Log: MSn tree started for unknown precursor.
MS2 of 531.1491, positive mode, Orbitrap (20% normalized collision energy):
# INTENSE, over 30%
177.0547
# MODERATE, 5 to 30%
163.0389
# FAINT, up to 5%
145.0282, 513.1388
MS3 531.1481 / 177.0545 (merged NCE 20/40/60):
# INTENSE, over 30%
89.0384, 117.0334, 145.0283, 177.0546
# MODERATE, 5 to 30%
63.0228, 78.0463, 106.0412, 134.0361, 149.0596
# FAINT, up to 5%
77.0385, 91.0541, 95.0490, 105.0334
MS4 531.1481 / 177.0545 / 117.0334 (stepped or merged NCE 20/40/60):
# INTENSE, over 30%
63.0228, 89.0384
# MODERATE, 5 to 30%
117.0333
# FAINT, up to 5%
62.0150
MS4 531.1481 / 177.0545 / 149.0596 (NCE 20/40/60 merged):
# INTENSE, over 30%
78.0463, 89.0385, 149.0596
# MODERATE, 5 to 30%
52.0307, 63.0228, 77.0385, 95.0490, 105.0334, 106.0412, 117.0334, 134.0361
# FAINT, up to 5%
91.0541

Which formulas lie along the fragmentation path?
C26H27O12+, minus C16H18O9 gives C10H9O3+, minus C2H4O2 gives C8H5O+
C26H27O12+, minus C16H18O9 gives C10H9O3+, minus CO gives C9H9O2+
Adduct	[M+H]+
Formula	C26H26O12
Class	Organic oxygen compounds / Organooxygen compounds
Smiles	COc1cc(C=CC(=O)OC2CC(O)(C(=O)O)CC(O)C2OC(=O)C=Cc2ccc(O)c(O)c2)ccc1O
Name	4-Caffeoyl-5-feruloylquinic acid
